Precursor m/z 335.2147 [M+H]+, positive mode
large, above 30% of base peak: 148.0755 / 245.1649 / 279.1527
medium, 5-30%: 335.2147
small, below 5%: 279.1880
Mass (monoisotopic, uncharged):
334.2079
What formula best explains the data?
C19H30N2OS
MS2 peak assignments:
279.1880 C16H27N2S+, 279.1527 C15H23N2OS+, 245.1649 C15H21N2O+, 148.0755 C9H10NO+
SMILES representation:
CC(C)(C)SCC1CCCCN1C(=O)c1cccc(N(C)C)c1
MS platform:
Orbitrap ID-X
Energy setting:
20% (normalized)
